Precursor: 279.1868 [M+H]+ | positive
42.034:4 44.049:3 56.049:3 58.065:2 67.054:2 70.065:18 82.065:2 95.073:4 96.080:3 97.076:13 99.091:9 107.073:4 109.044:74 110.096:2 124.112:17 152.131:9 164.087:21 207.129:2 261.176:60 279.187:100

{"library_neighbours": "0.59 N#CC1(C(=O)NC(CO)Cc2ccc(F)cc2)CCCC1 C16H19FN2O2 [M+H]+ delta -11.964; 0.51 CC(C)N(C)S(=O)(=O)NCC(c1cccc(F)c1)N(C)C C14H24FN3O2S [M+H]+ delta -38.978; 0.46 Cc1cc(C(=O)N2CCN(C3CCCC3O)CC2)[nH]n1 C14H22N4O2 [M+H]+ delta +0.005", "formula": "C16H23FN2O", "precursor_ion": "C16H24FN2O+", "fragments": "261.176 C16H22FN2+; 164.087 C10H11FN+; 124.112 C8H14N+; 109.044 C7H6F+; 70.065 C4H8N+", "smiles": "OC(CN1CCN(Cc2ccccc2F)CC1)C1CC1", "instrument": "Orbitrap ID-X", "collision_energy": "stepped or merged NCE 20/30/60"}
